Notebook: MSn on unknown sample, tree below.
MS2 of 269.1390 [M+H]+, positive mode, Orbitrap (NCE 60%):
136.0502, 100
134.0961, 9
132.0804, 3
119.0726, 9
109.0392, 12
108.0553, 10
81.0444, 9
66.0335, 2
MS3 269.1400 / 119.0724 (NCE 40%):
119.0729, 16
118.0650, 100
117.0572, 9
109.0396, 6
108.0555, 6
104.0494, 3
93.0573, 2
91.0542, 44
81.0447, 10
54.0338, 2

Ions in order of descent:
C15H17N4O+, minus C7H8N3O gives C8H9N+
formula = C15H16N4O
smiles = Cc1ccc2c(c1)CCN2C(=O)Nc1cnc(C)nc1
